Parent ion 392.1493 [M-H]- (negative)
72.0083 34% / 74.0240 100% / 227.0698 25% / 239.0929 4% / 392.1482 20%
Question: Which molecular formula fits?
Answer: C23H23NO5
Question: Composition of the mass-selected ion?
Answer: C23H22NO5-
Question: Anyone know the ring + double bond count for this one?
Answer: 13
Question: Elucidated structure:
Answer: NC(C(=O)O)C(O)c1ccc(OCc2ccccc2)c(OCc2ccccc2)c1
Question: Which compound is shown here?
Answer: 2-amino-3-[3,4-bis(phenylmethoxy)phenyl]-3-hydroxypropanoic acid
Question: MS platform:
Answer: Orbitrap ID-X
Question: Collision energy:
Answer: NCE 20%
